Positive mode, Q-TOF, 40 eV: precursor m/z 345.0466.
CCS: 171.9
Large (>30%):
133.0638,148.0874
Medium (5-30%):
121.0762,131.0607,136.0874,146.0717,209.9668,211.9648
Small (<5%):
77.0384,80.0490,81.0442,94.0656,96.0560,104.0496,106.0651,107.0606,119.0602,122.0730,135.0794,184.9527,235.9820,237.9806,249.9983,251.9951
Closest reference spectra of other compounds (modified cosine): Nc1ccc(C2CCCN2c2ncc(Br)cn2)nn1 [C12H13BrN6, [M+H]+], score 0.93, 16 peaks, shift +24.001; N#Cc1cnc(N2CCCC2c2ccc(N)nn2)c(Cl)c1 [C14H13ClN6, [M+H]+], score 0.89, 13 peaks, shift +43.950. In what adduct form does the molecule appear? [M+H]+. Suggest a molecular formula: C14H13BrN6. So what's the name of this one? 2-[2-(6-aminopyridazin-3-yl)pyrrolidin-1-yl]-5-bromopyridine-3-carbonitrile. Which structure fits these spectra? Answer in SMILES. N#Cc1cc(Br)cnc1N1CCCC1c1ccc(N)nn1.
